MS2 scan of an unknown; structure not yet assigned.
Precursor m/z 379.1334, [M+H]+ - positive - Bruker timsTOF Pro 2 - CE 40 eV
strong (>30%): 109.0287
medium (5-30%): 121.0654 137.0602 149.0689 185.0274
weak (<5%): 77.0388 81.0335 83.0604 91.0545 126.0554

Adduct [M+H]+ -> M = 379.1334 - 1.0073 = 378.1261 Da
formula_candidates=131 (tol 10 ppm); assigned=C18H22N2O5S; error=+3.1 ppm; rdbe=9
MS2 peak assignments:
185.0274 C8H9O3S+, loss of C10H14N2O2
137.0602 C8H9O2+, loss of C10H14N2O3S
121.0654 C8H9O+, loss of C10H14N2O4S
109.0287 C6H5O2+, loss of C12H18N2O3S
Parts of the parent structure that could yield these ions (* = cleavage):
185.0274 *S(=O)(=O)c1ccc(OCC)cc1
121.0654 *c1ccc(OCC)cc1
109.0287 *C(=O)c1occc1C
Taken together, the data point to 1-(4-ethoxybenzenesulfonyl)-4-(3-methylfuran-2-carbonyl)piperazine (C18H22N2O5S; c1cc(OCC)ccc1S(=O)(=O)N1CCN(C(=O)c2occc2C)CC1).
